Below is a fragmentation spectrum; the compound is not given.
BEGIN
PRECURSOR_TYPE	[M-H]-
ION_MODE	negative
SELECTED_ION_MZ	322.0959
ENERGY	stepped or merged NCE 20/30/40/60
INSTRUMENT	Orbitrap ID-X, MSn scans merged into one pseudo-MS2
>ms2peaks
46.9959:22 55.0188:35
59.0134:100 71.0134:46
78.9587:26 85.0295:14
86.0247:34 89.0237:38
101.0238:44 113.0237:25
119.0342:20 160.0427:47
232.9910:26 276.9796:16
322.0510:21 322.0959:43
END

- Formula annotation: C12H21NO7S
- Can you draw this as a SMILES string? CSC=CC(=O)NCCOC1OC(CO)C(O)C(O)C1O
- So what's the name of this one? Entadamide-a-beta-d-glucopyranoside
